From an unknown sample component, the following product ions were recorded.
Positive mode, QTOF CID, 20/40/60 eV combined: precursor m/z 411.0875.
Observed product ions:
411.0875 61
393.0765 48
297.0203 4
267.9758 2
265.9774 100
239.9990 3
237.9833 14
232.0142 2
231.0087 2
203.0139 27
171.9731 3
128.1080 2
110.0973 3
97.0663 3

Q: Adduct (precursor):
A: [M+H]+
Q: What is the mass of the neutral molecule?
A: 410.0800
Q: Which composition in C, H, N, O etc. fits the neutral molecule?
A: C19H20Cl2N2O4
Q: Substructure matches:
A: amide, alcohol, benzene ring, pyridine, aryl chloride
Q: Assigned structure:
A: CN(CC1(O)CCOCC1)C(=O)c1ccc(Oc2cccc(Cl)c2Cl)nc1
Q: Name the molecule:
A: 6-(2,3-dichlorophenoxy)-N-[(4-hydroxyoxan-4-yl)methyl]-N-methylpyridine-3-carboxamide
